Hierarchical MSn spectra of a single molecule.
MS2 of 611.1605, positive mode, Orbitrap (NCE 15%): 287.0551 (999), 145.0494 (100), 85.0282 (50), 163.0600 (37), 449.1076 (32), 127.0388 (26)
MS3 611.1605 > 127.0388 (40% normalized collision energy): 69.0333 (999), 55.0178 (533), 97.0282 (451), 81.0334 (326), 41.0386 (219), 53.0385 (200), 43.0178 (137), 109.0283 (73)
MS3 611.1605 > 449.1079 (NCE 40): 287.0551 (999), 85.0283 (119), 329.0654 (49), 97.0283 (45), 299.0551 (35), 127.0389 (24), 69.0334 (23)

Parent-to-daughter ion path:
C27H31O16+ -(C21H24O13)-> C6H7O3+
C27H31O16+ -(C6H10O5)-> C21H21O11+
Q: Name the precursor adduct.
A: [M+H]+
Q: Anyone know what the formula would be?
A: C27H30O16
Q: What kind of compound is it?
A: Flavonoids
Q: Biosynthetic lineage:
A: Shikimates and Phenylpropanoids; Flavonoids
Q: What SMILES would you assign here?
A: O=c1c(OC2OC(COC3OC(CO)C(O)C(O)C3O)C(O)C(O)C2O)c(-c2ccc(O)cc2)oc2cc(O)cc(O)c12
Q: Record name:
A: Kaempferol 3-O-gentiobioside
Q: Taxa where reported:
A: Senna alata, Tribulus terrestris, Meconopsis horridula and 5 more
